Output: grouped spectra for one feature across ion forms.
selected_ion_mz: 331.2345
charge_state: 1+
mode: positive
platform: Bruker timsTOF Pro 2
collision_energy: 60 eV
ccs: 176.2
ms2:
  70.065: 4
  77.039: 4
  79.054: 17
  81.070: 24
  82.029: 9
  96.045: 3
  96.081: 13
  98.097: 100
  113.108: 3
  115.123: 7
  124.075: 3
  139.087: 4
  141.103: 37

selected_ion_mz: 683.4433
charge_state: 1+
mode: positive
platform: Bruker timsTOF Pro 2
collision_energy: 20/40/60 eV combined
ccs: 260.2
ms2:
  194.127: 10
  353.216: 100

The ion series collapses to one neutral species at 330.2272 from 331.2345 as [M+H]+; 330.2270 from 683.4433 as [2M+Na]+.
formula	C15H30N4O4
fragments	from the [M+H]+ precursor, 141.103 C7H13N2O+; 98.097 C6H12N+; 96.081 C6H10N+; 81.070 C6H9+; 79.054 C6H7+
smiles	CNC(=O)NCC1CCCCN1C(=O)NC(CCOC)COC
name	N-(1,4-dimethoxybutan-2-yl)-2-{[(methylcarbamoyl)amino]methyl}piperidine-1-carboxamide
